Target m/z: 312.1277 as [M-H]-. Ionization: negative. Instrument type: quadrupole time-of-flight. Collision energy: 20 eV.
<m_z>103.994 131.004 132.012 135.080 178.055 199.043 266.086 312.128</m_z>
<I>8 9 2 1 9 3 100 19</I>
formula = C15H23NO4S
fragments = 266.086 C13H16NO3S-; 178.055 C6H12NO3S-; 131.004 C4H5NO2S-; 103.994 C3H4O2S-
smiles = CCOC1CC(NS(=O)(=O)Cc2ccccc2COC)C1
